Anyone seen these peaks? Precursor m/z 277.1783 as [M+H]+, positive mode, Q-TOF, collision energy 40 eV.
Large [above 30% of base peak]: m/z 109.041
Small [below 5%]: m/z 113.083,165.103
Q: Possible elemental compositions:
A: C12H25ClN4O (-2.4 ppm), C15H23F3O (+3.3 ppm), C13H20N6O (+4.2 ppm), C17H24O3 (-5.5 ppm), C12H24N2O5 (+9.1 ppm); 13 CHNOPSFCl formulas within 10 ppm
Q: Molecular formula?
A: C13H20N6O
Q: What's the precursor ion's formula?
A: C13H21N6O+
Q: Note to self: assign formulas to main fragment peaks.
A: 113.083 C4H9N4+; 109.041 C5H5N2O+
Q: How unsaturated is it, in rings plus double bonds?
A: 7
Q: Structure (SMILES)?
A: Cc1nn(C(C)(C)C)cc1C(=O)N(C)Cc1nnc[nH]1
Q: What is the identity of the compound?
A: 1-tert-butyl-N,3-dimethyl-N-[(4H-1,2,4-triazol-3-yl)methyl]-1H-pyrazole-4-carboxamide
